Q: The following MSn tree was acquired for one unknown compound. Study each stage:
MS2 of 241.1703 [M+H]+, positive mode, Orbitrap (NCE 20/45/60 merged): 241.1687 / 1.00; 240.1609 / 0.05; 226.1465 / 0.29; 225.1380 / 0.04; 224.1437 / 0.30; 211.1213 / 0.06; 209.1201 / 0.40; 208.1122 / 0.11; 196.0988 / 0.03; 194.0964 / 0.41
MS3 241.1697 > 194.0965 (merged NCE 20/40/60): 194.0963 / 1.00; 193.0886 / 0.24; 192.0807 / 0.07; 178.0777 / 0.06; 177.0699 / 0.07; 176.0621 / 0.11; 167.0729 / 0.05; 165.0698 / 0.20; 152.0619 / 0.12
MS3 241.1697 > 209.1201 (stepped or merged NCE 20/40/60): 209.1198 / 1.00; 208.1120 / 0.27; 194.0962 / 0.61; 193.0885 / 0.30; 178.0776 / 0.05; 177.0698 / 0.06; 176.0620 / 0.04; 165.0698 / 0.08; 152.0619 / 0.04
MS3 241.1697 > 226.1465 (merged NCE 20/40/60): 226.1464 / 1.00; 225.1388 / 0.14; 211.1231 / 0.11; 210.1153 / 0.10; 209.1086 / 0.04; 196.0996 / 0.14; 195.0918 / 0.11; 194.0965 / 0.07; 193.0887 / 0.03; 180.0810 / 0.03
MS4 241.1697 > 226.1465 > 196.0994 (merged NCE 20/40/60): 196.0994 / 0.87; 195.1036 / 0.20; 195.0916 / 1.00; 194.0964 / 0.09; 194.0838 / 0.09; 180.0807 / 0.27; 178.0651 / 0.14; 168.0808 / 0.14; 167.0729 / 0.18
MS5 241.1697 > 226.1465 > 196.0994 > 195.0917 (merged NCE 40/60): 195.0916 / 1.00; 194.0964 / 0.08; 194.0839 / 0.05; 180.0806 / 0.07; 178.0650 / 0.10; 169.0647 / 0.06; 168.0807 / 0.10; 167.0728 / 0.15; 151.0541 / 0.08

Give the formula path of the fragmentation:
C16H21N2+ -(C2H9N)-> C14H12N+
C16H21N2+ -(CH6N)-> C15H15N+
C16H21N2+ -(CH3)-> C15H18N2+ -(C2H6)-> C13H12N2+ -(H)-> C13H11N2+
FORMULA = C16H20N2
CLASS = Benzenoids > Benzene and substituted derivatives > Biphenyls and derivatives
SMILES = Cc1cc(-c2cc(C)c(N)c(C)c2)cc(C)c1N
NAME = 3,3',5,5'-Tetramethylbenzidine
